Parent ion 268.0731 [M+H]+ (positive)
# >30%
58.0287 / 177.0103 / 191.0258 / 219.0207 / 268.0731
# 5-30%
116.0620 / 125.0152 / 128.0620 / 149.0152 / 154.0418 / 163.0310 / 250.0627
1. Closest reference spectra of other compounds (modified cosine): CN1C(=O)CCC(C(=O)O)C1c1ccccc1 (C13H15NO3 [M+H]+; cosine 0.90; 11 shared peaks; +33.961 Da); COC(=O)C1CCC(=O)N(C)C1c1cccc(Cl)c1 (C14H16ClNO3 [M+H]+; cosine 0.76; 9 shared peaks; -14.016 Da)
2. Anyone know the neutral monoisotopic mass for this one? 267.0662
3. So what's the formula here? C13H14ClNO3
4. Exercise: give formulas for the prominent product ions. 219.0207 C12H8ClO2+, 191.0258 C11H8ClO+, 177.0103 C10H6ClO+, 149.0152 C9H6Cl+, 58.0287 C2H4NO+
5. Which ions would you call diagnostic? 125.0152 = chlorobenzyl
6. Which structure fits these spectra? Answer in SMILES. CN1C(=O)CCC(C(=O)O)C1c1cccc(Cl)c1
7. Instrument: Orbitrap ID-X
8. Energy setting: NCE 20/30/60 merged
